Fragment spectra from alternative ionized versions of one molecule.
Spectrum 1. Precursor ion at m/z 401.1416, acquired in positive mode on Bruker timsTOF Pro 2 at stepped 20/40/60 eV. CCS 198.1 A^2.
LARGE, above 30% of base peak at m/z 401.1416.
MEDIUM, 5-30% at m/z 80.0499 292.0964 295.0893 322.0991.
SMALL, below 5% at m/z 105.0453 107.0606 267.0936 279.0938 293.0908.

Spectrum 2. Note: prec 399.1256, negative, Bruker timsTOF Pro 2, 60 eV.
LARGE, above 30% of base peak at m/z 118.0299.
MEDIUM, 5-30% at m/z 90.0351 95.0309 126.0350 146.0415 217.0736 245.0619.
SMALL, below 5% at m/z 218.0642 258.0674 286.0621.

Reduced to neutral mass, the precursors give 400.1343 from 401.1416 as [M+H]+; 400.1329 from 399.1256 as [M-H]-.
What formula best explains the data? C23H17FN4O2. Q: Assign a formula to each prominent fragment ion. from the [M+H]+ precursor, 322.0991 C18H13FN3O2+; 295.0893 C17H12FN2O2+; 292.0964 C16H12N4O2+; 279.0938 C17H12FN2O+; 80.0499 C5H6N+. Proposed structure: c1cccc(-c2n[nH]c3c2C(c2ccccc2F)N(Cc2ccncc2)C3=O)c1O.
